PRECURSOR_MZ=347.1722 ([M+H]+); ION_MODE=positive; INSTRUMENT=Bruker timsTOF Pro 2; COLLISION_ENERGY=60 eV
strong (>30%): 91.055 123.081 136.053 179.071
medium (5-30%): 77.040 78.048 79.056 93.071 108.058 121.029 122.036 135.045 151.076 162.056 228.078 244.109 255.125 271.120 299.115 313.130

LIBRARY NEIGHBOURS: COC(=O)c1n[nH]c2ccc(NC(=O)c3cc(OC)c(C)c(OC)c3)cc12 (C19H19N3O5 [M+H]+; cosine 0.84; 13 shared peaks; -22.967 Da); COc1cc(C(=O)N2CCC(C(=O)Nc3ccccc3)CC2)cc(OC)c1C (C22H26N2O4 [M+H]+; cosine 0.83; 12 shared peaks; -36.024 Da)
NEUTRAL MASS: 346.1641
FORMULA: C17H22N4O4
PRECURSOR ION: C17H23N4O4+
FRAGMENTS: 179.071 C10H11O3+; 151.076 C9H11O2+; 136.053 C6H6N3O+; 123.081 C8H11O+; 91.055 C7H7+
DIAGNOSTIC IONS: 77.040 = phenyl
SMILES: c1(OC)cc(C(=O)Nc2ccn(CC(=O)NCC)n2)cc(OC)c1C
